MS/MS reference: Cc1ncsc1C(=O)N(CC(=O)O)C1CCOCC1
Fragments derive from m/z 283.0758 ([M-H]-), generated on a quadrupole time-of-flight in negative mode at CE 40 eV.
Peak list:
70.9958 100
92.0501 6 C6H6N-
98.0067 80 C4H4NS-
112.0218 3
154.0204 28 C6H6N2OS-
Collision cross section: 176.9
